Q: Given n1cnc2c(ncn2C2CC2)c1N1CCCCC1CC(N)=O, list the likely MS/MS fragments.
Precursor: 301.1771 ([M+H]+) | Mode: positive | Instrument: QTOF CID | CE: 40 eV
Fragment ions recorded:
> 30 %:
214.1097 242.1408
5–30 %:
188.0944
≤ 5 %:
174.0806 176.0944 201.1022 202.1095 301.1777
